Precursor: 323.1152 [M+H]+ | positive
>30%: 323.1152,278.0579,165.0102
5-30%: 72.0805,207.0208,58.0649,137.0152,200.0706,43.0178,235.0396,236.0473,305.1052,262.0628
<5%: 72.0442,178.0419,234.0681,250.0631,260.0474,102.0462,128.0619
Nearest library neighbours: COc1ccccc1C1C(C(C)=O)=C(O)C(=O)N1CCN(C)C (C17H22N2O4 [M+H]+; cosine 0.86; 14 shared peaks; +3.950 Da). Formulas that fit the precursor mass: C15H19N2O4P (-1.0 ppm), C16H19ClN2O3 (-1.5 ppm), C10H22F3N2O2PS (-3.9 ppm), C11H22ClF3N2OS (-4.4 ppm); 31 CHNOPSFCl formulas within 5 ppm. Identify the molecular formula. C16H19ClN2O3. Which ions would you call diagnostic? 58.0649 = dimethyliminium. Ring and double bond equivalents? 8. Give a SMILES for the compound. CC(=O)C1=C(O)C(=O)N(CCN(C)C)C1c1ccc(Cl)cc1. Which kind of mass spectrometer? Orbitrap ID-X, MSn scans merged into one pseudo-MS2. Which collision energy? stepped or merged NCE 20/30/40/60.
